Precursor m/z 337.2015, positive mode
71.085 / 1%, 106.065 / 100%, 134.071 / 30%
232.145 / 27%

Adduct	[M+H]+
Candidate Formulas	C13H21FN10 (+2.2 ppm), C20H24N4O (-2.3 ppm), C13H29N4O4P (+4.7 ppm); 14 CHNOPSFCl formulas within 5 ppm
Formula	C20H24N4O
Rdbe	11
Smiles	c1cccc2c1nc(NC(=O)C(CC)CC)n2CCc1ccccn1
Instrument	Orbitrap ID-X
Collision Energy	NCE 30%
